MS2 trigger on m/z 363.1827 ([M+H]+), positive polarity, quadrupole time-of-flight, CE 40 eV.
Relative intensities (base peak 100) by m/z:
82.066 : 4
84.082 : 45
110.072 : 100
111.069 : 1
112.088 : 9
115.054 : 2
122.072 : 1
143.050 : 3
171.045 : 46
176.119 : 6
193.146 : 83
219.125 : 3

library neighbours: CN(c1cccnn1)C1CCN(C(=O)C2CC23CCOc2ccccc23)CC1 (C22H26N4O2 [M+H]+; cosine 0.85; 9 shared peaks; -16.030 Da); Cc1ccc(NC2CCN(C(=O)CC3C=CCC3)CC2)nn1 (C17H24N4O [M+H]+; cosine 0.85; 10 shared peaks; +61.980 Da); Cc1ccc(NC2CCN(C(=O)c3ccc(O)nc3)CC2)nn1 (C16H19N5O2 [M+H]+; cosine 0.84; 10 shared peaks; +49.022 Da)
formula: C21H22N4O2
precursor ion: C21H23N4O2+
fragments: 193.146 C10H17N4+; 176.119 C10H14N3+; 171.045 C11H7O2+; 110.072 C5H8N3+; 84.082 C5H10N+
diagnostic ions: 84.082 = tetrahydropyridinium (piperidine type)
smiles: CN(c1cccnn1)C1CCN(C(=O)c2ccc3ccccc3c2O)CC1
